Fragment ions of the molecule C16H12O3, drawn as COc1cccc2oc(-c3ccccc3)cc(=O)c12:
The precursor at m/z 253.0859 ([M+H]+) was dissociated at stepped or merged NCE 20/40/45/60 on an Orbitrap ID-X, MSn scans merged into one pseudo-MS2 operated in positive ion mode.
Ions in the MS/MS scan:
108.0206:66 136.0156:14 153.0699:13 210.0678:27[C14H10O2+] 237.0550:17[C15H9O3+] 238.0626:100[C15H10O3+] 253.0860:36[C16H13O3+]
